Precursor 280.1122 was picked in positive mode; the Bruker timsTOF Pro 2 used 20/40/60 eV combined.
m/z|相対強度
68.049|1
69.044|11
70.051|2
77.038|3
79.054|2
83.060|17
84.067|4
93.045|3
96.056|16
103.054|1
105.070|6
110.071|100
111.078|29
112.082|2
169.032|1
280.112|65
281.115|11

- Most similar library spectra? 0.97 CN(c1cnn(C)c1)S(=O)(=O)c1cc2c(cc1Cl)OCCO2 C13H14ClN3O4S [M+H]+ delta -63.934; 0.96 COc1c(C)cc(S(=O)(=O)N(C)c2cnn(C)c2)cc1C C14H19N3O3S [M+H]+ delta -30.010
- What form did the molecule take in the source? [M+H]+
- MolecularFormula: C13H17N3O2S
- Formula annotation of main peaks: 110.071 C5H8N3+, 96.056 C4H6N3+, 83.060 C4H7N2+
- 2D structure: c1(C)cc(S(=O)(=O)N(C)c2cnn(C)c2)ccc1C
- Name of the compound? N,3,4-trimethyl-N-(1-methyl-1H-pyrazol-4-yl)benzene-1-sulfonamide
